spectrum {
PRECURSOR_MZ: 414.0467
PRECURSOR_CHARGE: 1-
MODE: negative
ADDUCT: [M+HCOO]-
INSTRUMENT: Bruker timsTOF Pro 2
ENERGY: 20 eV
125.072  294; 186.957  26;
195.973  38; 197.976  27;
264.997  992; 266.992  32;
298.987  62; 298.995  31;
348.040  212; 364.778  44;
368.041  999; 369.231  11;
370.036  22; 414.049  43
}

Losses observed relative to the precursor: CH2O2 (formic acid from the adduct) to 368.041. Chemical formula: C15H17BrFN3O2. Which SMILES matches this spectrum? O=C(NCCc1cc(Br)ccc1F)N1CC(=O)N(C2CC2)C1.
